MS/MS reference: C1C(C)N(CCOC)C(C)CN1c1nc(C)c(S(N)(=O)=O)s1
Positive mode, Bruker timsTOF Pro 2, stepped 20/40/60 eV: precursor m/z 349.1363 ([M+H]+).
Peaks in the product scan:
dominant, above 30% of base peak: m/z 349.137
intermediate, 5-30%: m/z 84.081 116.108 234.037 274.068
minor, below 5%: m/z 154.057 206.011 218.006 236.033 270.164 276.072 317.111
